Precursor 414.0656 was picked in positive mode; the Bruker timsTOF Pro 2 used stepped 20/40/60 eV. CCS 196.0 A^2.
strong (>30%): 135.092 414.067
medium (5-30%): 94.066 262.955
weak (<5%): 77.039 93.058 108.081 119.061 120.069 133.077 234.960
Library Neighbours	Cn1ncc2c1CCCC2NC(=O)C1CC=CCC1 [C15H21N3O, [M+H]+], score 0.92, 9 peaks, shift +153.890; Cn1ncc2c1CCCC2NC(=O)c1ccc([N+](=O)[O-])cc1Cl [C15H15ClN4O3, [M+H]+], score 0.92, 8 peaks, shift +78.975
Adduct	[M+H]+
Candidate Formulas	C18H15ClF3N3OS (+1.6 ppm), C13H9F6N5O4 (+5.9 ppm), C11H14F3N7O3S2 (+7.6 ppm), C25H13ClFNO2 (-8.6 ppm); 241 CHNOPSFCl formulas within 10 ppm
Formula	C18H15ClF3N3OS
Precursor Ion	C18H16ClF3N3OS+
Fragments	262.955 C10H3ClF3OS+; 135.092 C8H11N2+; 94.066 C6H8N+
Name	3-chloro-N-(1-methyl-4,5,6,7-tetrahydro-1H-indazol-4-yl)-6-(trifluoromethyl)-1-benzothiophene-2-carboxamide
Smiles	Cn1ncc2c1CCCC2NC(=O)c1sc2cc(C(F)(F)F)ccc2c1Cl
